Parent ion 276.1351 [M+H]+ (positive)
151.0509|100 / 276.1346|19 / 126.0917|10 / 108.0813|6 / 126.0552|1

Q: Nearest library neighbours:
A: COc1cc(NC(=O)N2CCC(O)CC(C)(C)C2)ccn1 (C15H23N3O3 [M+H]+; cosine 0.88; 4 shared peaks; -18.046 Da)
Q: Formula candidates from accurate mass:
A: C9H20F3N3OS (-0.3 ppm), C14H17N3O3 (+3.0 ppm), C12H14FN7 (-6.0 ppm); 17 CHNOPSFCl formulas within 10 ppm
Q: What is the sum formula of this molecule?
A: C14H17N3O3
Q: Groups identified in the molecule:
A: alcohol; methoxy; urea; pyridine; piperidine; alkyne
Q: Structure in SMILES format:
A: C#CC1(O)CCN(C(=O)Nc2ccnc(OC)c2)CC1
Q: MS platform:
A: Bruker timsTOF Pro 2
Q: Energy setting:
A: 20 eV
